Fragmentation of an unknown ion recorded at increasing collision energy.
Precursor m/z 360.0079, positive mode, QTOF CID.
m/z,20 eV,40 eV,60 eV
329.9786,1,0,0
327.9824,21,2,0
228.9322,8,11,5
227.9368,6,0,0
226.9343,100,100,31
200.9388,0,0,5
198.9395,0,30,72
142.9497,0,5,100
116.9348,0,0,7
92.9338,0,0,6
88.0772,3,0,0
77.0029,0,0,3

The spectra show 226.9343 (C8H4BrO3+) as the strongest signal at low energy, with 142.9497 (C5H4Br+) taking its place at high energy.
Precursor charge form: [M+H]+. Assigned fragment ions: 327.9824 C12H11BrNO5+, 226.9343 C8H4BrO3+, 198.9395 C7H4BrO2+, 142.9497 C5H4Br+. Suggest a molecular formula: C13H14BrNO6. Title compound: 2-[1-(7-bromo-1,3-dioxaindan-5-yl)-N-(2-methoxyethyl)formamido]acetic acid. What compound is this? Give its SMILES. COCCN(CC(=O)O)C(=O)c1cc(Br)c2c(c1)OCO2.
